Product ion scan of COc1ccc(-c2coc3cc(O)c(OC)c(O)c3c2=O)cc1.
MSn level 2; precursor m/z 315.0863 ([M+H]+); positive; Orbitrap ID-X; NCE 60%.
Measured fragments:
large (> 30 %) at m/z 132.0564 / 168.0049 / 186.0153 / 257.0442 [C14H9O5+] / 285.0393 [C15H9O6+] / 299.0549 [C16H11O6+] / 300.0627 [C16H12O6+].
medium (5–30 %) at m/z 68.9966 / 140.0099 / 229.0491 / 254.0568 [C15H10O4+] / 271.0598 [C15H11O5+].
